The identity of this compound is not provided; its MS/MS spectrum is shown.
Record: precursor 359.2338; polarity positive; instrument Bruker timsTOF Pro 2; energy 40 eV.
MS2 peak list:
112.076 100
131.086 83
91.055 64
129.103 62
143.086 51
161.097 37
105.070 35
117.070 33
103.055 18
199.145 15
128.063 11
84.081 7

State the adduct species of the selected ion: [M+H]+
Neutral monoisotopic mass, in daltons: 358.2256
Which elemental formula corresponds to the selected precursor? C21H31N2O3+
Propose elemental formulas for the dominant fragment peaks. 131.086 C10H11+; 112.076 C6H10NO+; 91.055 C7H7+
Calculated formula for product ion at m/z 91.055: C7H7+
Fragment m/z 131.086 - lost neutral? C11H20N2O3
Diagnostic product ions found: 84.081 = tetrahydropyridinium (piperidine type)
Anyone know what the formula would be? C21H30N2O3
RDB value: 8
Functional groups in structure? amide, benzene ring, piperidine
Compound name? 1-(2-methylpropanoyl)-N-(4-phenyloxan-4-yl)piperidine-4-carboxamide
SMILES: CC(C)C(=O)N1CCC(C(=O)NC2(c3ccccc3)CCOCC2)CC1
